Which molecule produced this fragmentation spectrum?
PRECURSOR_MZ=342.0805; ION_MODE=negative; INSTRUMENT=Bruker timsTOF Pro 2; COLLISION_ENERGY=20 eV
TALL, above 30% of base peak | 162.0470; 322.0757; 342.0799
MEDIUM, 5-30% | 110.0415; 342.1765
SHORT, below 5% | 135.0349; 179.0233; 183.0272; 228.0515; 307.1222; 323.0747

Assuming [M-H]-, what neutral mass results? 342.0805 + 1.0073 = 343.0878 Da.
Only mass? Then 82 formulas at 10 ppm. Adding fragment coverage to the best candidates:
C16H11F2N5O2 -0.9 ppm, 98%
C11H12ClF2N9 +1.6 ppm, 98%
C17H15FN3O2P -2.4 ppm, 98%
C11H11F6N5O +2.9 ppm, 98%
C11H14F5N5S -3.6 ppm, 98%
In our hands C16H11F2N5O2 and C11H12ClF2N9 covered the product ions equally; we went with C16H11F2N5O2 (-0.9 ppm, RDBE 13).
Identify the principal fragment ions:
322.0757 C16H9FN5O2-, loss of hydrogen fluoride (FH)
162.0470 C8H5FN3-, loss of C8H5FN2O2
110.0415 C6H5FN-, loss of C10H5FN4O2
The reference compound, NC(=O)c1ccc(NC(=O)c2cnn(-c3ccc(F)cc3)n2)c(F)c1, has the formula C16H11F2N5O2.
